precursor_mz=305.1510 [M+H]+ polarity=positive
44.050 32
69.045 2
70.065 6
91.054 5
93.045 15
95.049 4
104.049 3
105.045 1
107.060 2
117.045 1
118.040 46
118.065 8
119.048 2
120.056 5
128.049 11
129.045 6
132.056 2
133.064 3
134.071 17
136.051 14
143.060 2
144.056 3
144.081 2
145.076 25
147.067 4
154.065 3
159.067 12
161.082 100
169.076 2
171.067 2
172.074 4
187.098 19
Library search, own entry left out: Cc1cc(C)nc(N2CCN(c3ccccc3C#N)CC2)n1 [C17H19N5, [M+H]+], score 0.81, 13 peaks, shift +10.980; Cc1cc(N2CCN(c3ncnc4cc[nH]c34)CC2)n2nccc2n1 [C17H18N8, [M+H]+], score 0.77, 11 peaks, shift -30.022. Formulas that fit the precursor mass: C17H16N6 (+0.3 ppm), C14H25O5P (-0.8 ppm), C9H17F5N6 (+0.8 ppm); 15 CHNOPSFCl formulas within 5 ppm. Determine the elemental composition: C17H16N6. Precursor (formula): C17H17N6+. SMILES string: N#Cc1ccccc1N1CCN(c2ncnc3[nH]ccc23)CC1. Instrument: Orbitrap ID-X. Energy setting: 60% (normalized).
